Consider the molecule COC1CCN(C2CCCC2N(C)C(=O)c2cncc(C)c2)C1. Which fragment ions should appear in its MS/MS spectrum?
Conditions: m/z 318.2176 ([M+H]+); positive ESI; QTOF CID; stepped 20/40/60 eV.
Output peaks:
[[92.0506,17.4] <C6H6N+>, [120.0453,24.2] <C7H6NO+>, [151.0874,19.1] <C8H11N2O+>, [217.1346,100.0] <C13H17N2O+>, [318.2187,11.0] <C18H28N3O2+>]
CCS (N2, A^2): 180.0
